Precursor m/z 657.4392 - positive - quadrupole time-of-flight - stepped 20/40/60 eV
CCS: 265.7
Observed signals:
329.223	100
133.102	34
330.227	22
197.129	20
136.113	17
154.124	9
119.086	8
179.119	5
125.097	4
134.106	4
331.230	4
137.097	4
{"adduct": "[2M+H]+", "formula": "C20H28N2O2", "precursor_ion": "C40H57N4O4+", "rdbe": "8", "smiles": "Cc1cccc(C(C)NC(=O)NCC23CC2COC32CCC2)c1C"}
